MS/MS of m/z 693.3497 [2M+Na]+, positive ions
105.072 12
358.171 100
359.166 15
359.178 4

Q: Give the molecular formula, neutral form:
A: C18H23F2N3O
Q: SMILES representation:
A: C(C)(CC)C(C(=O)NCCc1nccn1C(F)F)c1ccccc1
Q: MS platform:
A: Bruker timsTOF Pro 2
Q: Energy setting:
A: 60 eV
Q: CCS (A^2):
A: 254.7
